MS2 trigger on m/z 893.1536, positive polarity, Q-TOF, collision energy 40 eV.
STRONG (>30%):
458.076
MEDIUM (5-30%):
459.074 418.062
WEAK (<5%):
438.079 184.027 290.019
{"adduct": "[2M+Na]+", "neutral_mass": "435.0813", "formula": "C18H15F2N5O4S", "rdbe": "13", "smiles": "CC(NS(=O)(=O)c1ccc2[nH]c(=O)[nH]c(=O)c2c1)c1nc2ccccc2n1C(F)F"}
